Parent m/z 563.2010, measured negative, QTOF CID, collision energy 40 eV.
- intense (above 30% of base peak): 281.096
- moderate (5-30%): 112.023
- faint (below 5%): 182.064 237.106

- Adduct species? [2M-H]-
- What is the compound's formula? C13H18N2O3S
- What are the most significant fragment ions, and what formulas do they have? 281.096 C13H17N2O3S-; 237.106 C12H17N2OS-; 112.023 C5H6NS-
- Structural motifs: carboxylic acid; amide; thiazole
- Resolved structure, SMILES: n1cc(C(=O)NC2(C(=O)O)CCCCC2)sc1CC
